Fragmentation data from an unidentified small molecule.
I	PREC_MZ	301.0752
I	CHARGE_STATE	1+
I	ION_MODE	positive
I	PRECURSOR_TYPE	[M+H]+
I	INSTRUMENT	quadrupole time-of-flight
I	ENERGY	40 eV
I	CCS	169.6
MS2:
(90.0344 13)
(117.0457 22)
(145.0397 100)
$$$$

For [M+H]+ the neutral molecule weighs 301.0752 - 1.0073 = 300.0679.
Accurate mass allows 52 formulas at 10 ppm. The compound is C14H12N4O2S (-0.6 ppm, 11 rings plus double bonds).
The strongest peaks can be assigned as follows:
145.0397 C8H5N2O+, loss of C6H8N2OS
117.0457 C7H5N2+, loss of C7H8N2O2S
Correct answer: O=C(Nc1nc2c(s1)COCC2)c1cccc2cn[nH]c12 with formula C14H12N4O2S
